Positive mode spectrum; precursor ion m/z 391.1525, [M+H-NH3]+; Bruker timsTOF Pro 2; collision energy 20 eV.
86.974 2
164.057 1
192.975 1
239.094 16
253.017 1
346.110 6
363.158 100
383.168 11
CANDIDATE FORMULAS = C18H26N5O4P (-1.2 ppm), C20H21N7O3 (+2.9 ppm), C12H25N9O5S (+4.5 ppm), C12H28F2N5O6P (-6.8 ppm), C15H29F4N3OS2 (+7.3 ppm); 120 CHNOPSFCl formulas within 10 ppm
FORMULA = C20H21N7O3
SMILES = n1c(C)cc(C)n1-c1nc2c(c(=O)n(CC(N)=O)c(=O)n2C)n1Cc1ccccc1
